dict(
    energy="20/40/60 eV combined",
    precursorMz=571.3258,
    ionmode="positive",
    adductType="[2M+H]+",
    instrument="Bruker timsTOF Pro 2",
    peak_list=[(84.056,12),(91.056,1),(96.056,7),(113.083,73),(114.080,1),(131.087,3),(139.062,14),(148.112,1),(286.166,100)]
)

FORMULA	C15H19N5O
GROUPS	urea; benzene ring
SMILES	Cn1ncnc1CNC(=O)NC1CC(c2ccccc2)C1
